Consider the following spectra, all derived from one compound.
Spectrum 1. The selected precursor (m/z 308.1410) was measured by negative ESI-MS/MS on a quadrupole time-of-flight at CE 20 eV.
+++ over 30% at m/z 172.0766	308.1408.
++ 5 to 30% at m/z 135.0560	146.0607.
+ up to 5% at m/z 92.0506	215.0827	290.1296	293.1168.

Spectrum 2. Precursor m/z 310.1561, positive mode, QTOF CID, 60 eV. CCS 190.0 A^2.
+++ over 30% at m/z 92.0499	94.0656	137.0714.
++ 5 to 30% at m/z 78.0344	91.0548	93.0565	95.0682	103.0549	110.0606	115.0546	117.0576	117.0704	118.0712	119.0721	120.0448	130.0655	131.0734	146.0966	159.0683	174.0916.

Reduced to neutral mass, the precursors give 309.1483 from 308.1410 as [M-H]-, 309.1488 from 310.1561 as [M+H]+.
formula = C18H19N3O2
fragments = from the [M-H]- precursor, 215.0827 C12H11N2O2-, 172.0766 C11H10NO-, 146.0607 C9H8NO-, 135.0560 C7H7N2O-
name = 6-methyl-N-[1-(1-methyl-2-oxo-2,3-dihydro-1H-indol-5-yl)ethyl]pyridine-3-carboxamide
smiles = Cc1ccc(C(=O)NC(C)c2ccc3c(c2)CC(=O)N3C)cn1
